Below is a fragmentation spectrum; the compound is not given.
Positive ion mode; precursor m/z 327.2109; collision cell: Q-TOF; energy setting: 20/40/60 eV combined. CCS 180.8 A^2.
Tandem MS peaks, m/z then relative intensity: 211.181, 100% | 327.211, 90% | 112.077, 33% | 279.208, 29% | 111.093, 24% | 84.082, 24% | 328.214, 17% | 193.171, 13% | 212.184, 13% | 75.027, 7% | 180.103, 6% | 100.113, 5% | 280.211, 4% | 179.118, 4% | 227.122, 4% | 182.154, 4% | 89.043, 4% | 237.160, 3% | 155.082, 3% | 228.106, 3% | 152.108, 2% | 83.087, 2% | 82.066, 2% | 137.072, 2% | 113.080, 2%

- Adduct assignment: [M+H]+
- What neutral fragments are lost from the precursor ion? CH4S (methanethiol) to 279.208
- What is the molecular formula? C17H30N2O2S
- Key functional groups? amide; thioether; piperidine
- Which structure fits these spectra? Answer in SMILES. CSC(C)CC(=O)N1CCCC(C(=O)NC2CCCCC2)C1
